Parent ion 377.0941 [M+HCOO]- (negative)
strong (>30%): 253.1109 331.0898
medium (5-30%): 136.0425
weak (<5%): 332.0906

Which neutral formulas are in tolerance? C13H21N2O4PS (-0.2 ppm), C14H21ClN2O3S (-0.7 ppm), C9H15F3N4O6 (+4.6 ppm), C11H20Cl2F2N4O (-7.0 ppm); 80 CHNOPSFCl formulas within 10 ppm
Composition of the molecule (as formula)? C14H21ClN2O3S
SMILES: CC(C)N(CCCNC(=O)c1ccccc1Cl)S(C)(=O)=O
Instrument: Bruker timsTOF Pro 2
Collision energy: 20/40/60 eV combined
Collision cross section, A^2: 185.1
